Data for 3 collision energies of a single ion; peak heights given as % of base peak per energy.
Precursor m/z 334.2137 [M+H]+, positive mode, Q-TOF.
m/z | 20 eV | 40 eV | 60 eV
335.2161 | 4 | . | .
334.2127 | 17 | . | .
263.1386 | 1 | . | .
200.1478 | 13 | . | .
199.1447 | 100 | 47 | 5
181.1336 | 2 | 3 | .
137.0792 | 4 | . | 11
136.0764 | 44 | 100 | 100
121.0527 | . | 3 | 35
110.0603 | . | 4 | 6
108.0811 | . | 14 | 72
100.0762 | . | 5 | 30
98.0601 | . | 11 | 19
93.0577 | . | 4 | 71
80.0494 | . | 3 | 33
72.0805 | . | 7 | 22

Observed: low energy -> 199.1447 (C10H19N2O2+) base peak; high energy -> 136.0764 (C8H10NO+) base peak.
Question: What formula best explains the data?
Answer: C18H27N3O3
Question: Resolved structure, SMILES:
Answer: N1(C(=O)C2(O)CCCN(C(=O)c3cc[nH]c3C(C)C)C2)CCCC1
Question: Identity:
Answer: 1-[2-(propan-2-yl)-1H-pyrrole-3-carbonyl]-3-(pyrrolidine-1-carbonyl)piperidin-3-ol
